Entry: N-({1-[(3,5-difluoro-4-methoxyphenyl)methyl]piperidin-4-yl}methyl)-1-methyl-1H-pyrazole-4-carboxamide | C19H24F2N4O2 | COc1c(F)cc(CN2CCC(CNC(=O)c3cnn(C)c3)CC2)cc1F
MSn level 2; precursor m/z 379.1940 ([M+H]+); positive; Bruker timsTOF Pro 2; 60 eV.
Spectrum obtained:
strong, 30-100%: 157.047 [C8H7F2O+]
medium, 5-30%: 75.024 / 95.030 / 109.041 / 123.025 / 142.023
weak, 0-5%: 74.016 / 114.029
CCS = 189.3
